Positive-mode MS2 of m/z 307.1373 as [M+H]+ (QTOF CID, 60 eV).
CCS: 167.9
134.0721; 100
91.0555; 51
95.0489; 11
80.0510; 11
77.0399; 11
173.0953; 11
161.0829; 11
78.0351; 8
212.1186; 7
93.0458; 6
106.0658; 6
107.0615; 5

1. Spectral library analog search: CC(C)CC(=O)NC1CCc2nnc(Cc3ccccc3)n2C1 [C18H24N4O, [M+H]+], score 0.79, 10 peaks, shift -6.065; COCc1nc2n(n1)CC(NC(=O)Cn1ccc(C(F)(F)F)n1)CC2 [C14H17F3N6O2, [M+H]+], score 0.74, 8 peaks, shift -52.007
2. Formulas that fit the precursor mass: C15H16F2N4O (+2.6 ppm), C13H21F2N2O2P (-2.8 ppm), C9H19ClN8O2 (-6.3 ppm), C18H15FN4 (+6.4 ppm), C8H13F3N10 (+7.7 ppm); 33 CHNOPSFCl formulas within 10 ppm
3. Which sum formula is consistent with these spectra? C15H16F2N4O
4. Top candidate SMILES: O=C(NC1CCc2nnc(Cc3ccccc3)n2C1)C(F)F
